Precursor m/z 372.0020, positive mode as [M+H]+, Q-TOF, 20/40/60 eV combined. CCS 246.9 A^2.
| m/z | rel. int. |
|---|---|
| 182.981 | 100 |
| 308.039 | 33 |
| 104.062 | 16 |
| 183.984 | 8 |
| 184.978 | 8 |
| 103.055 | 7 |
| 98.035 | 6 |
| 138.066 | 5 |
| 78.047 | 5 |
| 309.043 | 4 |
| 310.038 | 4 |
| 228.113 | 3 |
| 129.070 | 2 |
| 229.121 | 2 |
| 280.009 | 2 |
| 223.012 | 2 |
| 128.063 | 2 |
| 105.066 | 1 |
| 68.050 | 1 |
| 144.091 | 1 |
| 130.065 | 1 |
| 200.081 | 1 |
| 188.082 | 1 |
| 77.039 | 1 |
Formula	C13H14BrN3O3S
Fragments	182.981 C8H8Br+, 104.062 C8H8+, 103.055 C8H7+, 98.035 C3H4N3O+
Smiles	O=c1[nH]nc(S(=O)(=O)Cc2ccc(Br)cc2C)n1CC=C
